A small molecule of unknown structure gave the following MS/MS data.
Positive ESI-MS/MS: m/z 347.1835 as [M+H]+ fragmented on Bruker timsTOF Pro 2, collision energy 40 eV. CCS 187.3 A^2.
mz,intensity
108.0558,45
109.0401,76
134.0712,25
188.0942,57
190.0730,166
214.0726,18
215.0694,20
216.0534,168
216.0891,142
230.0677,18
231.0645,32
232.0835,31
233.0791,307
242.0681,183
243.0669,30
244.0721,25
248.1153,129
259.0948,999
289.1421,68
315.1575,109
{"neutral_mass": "346.1753", "precursor_ion": "C16H23N6O3+", "fragments": "315.1575 C15H19N6O2+; 289.1421 C13H17N6O2+; 259.0948 C11H11N6O2+; 242.0681 C11H8N5O2+; 233.0791 C9H9N6O2+; 231.0645 C9H7N6O2+; 216.0534 C9H6N5O2+", "neutral_losses": "CH4O (methanol) to 315.1575", "formula": "C16H22N6O3", "rdbe": "9", "groups": "methoxy; imidazole; pyrazole; pyrimidine", "smiles": "CCCCn1c(=O)[nH]c(=O)c2c1nc(-c1ccnn1C)n2CCOC"}
